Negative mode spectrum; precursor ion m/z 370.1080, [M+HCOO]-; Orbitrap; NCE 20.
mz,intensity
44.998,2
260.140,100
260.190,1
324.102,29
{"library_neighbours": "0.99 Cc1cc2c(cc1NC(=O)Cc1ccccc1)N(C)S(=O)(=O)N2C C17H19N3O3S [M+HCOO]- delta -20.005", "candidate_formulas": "C14H19N3O4S (+0.5 ppm), C17H15F4NO (+2.5 ppm), C9H20ClN7O2S (+3.2 ppm), C6H19Cl2F2N9 (-3.2 ppm), C15H20FN3S2 (+4.7 ppm); 29 CHNOPSFCl formulas within 5 ppm", "formula": "C14H19N3O4S", "fragments": "324.102 C14H18N3O4S-, 260.140 C14H18N3O2-", "smiles": "CN1c2ccc(NC(=O)C3CCOCC3)cc2N(C)S1(=O)=O"}
